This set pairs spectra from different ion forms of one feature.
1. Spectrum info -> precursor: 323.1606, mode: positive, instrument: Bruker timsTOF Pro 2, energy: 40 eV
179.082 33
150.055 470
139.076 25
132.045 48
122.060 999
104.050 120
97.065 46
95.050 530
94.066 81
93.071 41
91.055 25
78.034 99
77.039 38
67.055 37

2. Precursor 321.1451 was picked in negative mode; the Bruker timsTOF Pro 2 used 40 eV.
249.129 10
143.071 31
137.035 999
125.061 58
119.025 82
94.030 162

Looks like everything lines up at 322.1533 from 323.1606 as [M+H]+; 322.1524 from 321.1451 as [M-H]- neutral.
Question: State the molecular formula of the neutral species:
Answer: C16H22N2O5
Question: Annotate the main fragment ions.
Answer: from the [M+H]+ precursor, 150.055 C8H8NO2+; 122.060 C7H8NO+; 104.050 C7H6N+; 95.050 C6H7O+; 78.034 C5H4N+
Question: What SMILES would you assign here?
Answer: CCOc1cccnc1C(=O)NCC(C(=O)O)C1CCOCC1
